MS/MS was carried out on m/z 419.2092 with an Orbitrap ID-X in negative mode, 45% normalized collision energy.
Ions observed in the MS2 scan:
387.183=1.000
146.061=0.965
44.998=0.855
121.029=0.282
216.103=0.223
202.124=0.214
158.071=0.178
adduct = [M-H]-
formula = C24H28N4O3
smiles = O(C)CCn1c(NC(=O)C2(C)CCCN(C(=O)c3ccccc3)C2)nc2ccccc21
